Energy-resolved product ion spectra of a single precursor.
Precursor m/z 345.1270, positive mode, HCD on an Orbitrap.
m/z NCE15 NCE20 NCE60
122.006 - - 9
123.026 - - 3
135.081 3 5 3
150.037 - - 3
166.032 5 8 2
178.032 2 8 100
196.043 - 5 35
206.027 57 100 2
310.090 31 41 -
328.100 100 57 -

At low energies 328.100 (C18H18NO3S+) dominates the spectrum; 178.032 (C9H8NOS+) does so at high energies.
In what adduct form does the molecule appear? [M+H]+
Major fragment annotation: 328.100 C18H18NO3S+, 310.090 C18H16NO2S+, 206.027 C10H8NO2S+, 196.043 C9H10NO2S+, 178.032 C9H8NOS+
Identify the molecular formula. C18H20N2O3S
Report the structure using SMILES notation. Cc1cc(C)cc(OCC(=O)Nc2sc3c(c2C(N)=O)CCC3)c1
